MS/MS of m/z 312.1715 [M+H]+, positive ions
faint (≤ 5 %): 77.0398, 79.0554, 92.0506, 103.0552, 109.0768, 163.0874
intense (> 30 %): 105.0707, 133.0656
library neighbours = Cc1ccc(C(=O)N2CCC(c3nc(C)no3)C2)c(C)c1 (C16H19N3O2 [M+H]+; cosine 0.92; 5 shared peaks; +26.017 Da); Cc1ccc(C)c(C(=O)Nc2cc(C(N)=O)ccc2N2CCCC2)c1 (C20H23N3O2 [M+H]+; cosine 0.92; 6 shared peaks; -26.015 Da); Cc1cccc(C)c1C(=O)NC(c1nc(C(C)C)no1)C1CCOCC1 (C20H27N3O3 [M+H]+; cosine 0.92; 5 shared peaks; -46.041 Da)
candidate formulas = C13H24F3N3S (-0.3 ppm), C18H21N3O2 (+2.7 ppm), C15H22F5N (-9.7 ppm); 25 CHNOPSFCl formulas within 10 ppm
formula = C18H21N3O2
diagnostic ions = 77.0398 = phenyl
smiles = Cc1cc(C)cc(C(=O)NCCC(=O)NCc2cccnc2)c1
name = 3-[(3,5-dimethylphenyl)formamido]-N-[(pyridin-3-yl)methyl]propanamide
instrument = Bruker timsTOF Pro 2
collision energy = 40 eV
ccs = 172.1
